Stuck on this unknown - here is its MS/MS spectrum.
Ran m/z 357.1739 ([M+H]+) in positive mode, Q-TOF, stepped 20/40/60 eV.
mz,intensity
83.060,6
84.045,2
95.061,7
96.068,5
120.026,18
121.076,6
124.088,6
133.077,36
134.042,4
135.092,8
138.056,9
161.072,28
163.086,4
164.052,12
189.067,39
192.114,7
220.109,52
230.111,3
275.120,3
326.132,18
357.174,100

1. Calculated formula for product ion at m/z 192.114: C10H14N3O+
2. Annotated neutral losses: CH5N (methylamine) to 326.132
3. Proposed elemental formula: C16H22F2N4O3
4. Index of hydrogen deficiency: 7
5. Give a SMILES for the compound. CN1C(=O)CCC(C(=O)N2CCOCC(F)(F)C2)C1c1nccn1C
6. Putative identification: (5S,6S)-5-(6,6-difluoro-1,4-oxazepane-4-carbonyl)-1-methyl-6-(1-methyl-1H-imidazol-2-yl)piperidin-2-one
